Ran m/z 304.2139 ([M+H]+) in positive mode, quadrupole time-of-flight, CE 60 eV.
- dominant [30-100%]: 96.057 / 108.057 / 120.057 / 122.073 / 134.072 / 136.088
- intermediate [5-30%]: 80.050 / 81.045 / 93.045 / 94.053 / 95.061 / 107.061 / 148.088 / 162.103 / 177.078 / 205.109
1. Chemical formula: C16H25N5O
2. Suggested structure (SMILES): CN(C(=O)N1CCCN(c2cccnn2)CC1)C1CCCC1
